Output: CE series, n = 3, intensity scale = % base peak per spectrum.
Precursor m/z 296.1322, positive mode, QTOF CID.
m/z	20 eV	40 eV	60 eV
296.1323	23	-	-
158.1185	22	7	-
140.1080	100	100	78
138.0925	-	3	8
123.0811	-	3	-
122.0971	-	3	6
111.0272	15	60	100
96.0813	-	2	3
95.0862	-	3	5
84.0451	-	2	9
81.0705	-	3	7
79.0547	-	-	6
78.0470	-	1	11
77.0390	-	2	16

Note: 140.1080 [C8H14NO+] is the top peak at low CE, replaced by 111.0272 [C6H7S+] once the energy is high.
Note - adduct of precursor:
[M+H]+
For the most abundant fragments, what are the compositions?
158.1185 C8H16NO2+, 140.1080 C8H14NO+, 111.0272 C6H7S+, 78.0470 C6H6+, 77.0390 C6H5+
Which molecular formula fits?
C15H21NO3S
Q: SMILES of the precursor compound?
Cc1ccc(CC(=O)N2CCCCC2CCC(=O)O)s1
Common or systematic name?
3-{1-[2-(5-methylthiophen-2-yl)acetyl]piperidin-2-yl}propanoic acid
